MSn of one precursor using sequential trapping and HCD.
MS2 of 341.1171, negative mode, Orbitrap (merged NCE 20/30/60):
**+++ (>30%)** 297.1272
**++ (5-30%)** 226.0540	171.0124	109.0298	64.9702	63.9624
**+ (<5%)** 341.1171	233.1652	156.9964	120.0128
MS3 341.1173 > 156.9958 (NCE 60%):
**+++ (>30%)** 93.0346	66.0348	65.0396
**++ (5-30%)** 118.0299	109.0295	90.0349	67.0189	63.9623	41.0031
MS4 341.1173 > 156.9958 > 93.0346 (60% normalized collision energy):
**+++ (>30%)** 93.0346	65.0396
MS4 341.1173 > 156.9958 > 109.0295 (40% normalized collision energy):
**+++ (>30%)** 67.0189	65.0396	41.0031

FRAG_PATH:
C15H21N2O5S- -(C9H16N2O2)-> C6H5O3S- -(O2S)-> C6H5O-
C15H21N2O5S- -(C9H16N2O2)-> C6H5O3S- -(OS)-> C6H5O2-
1. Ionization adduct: [M-H]-
2. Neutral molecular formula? C15H22N2O5S
3. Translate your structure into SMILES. COc1ccc(C(=O)O)c(S(=O)(=O)NCC2CC(N(C)C)C2)c1
